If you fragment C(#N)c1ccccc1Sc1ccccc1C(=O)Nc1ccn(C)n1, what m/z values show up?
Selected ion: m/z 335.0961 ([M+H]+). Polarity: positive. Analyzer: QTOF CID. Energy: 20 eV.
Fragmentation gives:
238.033,1.000 C14H8NOS+
335.097,0.165 C18H15N4OS+
317.085,0.101 C18H13N4S+
240.031,0.059
CCS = 175.3
